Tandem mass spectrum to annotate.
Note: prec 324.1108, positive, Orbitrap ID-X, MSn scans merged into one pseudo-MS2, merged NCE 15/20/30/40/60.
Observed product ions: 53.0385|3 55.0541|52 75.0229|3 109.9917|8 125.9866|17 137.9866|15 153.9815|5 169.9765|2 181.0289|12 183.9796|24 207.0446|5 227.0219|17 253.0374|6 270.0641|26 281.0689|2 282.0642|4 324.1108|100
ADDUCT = [M+H]+
FORMULA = C15H18ClN3O3
SMILES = [N+](=O)([O-])c1ccc(C(=O)N2CCN(CC3CC3)CC2)c(Cl)c1
